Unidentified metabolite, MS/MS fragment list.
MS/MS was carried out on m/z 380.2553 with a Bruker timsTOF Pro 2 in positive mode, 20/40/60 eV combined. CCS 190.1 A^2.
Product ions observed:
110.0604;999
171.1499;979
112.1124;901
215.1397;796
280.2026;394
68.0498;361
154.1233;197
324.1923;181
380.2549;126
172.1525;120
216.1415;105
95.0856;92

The [M+H]+ assignment implies a neutral mass of 380.2553 - 1.0073 = 379.2480 Da.
How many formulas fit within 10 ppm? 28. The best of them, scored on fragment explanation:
C13H33N9O2S +0.6 ppm, 92%
C20H33N3O4 +2.4 ppm, 96%
C18H35F2N3OS +3.0 ppm, 88%
C14H34N7O3P +5.1 ppm, 92%
C13H30FN9O3 +6.5 ppm, 92%
C20H33N3O4 was retained as the molecular formula: +2.4 ppm, RDBE 6, best fragment agreement.
Interpreting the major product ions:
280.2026 C15H26N3O2+, loss of a Boc group, as isobutene + CO2 (C5H8O2)
215.1397 C10H19N2O3+, loss of C10H15NO
171.1499 C9H19N2O+, loss of C11H15NO3
154.1233 C9H16NO+, loss of C11H18N2O3
112.1124 C7H14N+, loss of C13H20N2O4
110.0604 C6H8NO+, loss of C14H26N2O3
68.0498 C4H6N+, loss of C16H28N2O4
Spectrum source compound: Cc1noc(C)c1CN(C)C(=O)C1(NC(=O)OC(C)(C)C)CCC(C)CC1, C20H33N3O4.
